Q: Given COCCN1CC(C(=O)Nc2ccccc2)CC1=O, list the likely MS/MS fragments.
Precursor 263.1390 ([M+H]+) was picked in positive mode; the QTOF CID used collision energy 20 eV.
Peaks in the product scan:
big peaks [over 30%] at m/z 231.113 [C13H15N2O2+].
mid-size peaks [5 to 30%] at m/z 88.076 [C4H10NO+] 110.060 [C6H8NO+] 263.140 [C14H19N2O3+].
small peaks [up to 5%] at m/z 138.055 [C7H8NO2+] 176.071 [C10H10NO2+] 188.071 [C11H10NO2+].
